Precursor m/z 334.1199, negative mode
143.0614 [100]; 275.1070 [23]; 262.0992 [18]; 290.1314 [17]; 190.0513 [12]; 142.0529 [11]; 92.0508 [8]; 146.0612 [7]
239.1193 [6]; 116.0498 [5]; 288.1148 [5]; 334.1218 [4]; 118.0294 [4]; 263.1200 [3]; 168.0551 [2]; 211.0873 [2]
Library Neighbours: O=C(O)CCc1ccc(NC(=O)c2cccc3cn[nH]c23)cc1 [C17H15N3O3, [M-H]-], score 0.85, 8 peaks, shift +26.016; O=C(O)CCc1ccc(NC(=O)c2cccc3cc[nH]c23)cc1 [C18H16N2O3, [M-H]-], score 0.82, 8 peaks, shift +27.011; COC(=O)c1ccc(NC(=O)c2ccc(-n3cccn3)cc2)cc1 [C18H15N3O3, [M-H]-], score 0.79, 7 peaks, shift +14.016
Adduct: [M-H]-
Formula: C19H17N3O3
Precursor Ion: C19H16N3O3-
Smiles: O=C(O)CCc1ccc(NC(=O)c2ccc(-n3ccnc3)cc2)cc1
Instrument: Bruker timsTOF Pro 2
Collision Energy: 40 eV
Ccs: 190.6
